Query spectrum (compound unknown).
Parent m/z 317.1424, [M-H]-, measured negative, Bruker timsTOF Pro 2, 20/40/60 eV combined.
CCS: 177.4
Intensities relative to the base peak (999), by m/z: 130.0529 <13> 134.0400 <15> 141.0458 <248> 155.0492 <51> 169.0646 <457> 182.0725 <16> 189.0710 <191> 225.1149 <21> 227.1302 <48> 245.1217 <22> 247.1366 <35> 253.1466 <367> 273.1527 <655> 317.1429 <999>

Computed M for [M-H]-: 317.1424 + 1.0073 = 318.1497
Taking C16H19FN4O2 from the 39 candidates at 10 ppm (+1.5 ppm error, RDBE 9).
Here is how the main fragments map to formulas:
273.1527 C15H18FN4-, loss of carbon dioxide (CO2)
247.1366 C13H16FN4-, loss of C3H2O2
227.1302 C13H15N4-, loss of C3H3FO2
141.0458 C9H5N2-, loss of C7H13FN2O2
Parts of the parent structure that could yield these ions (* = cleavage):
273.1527 *C(CC)N1CCn2c(Cc3ccccc3F)nnc2C1
247.1366 *C(*)N1CCn2c(Cc3ccccc3F)nnc2C1
Compound: 2-{3-[(2-fluorophenyl)methyl]-5H,6H,7H,8H-[1,2,4]triazolo[4,3-a]pyrazin-7-yl}butanoic acid. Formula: C16H19FN4O2. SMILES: CCC(C(=O)O)N1CCn2c(Cc3ccccc3F)nnc2C1.
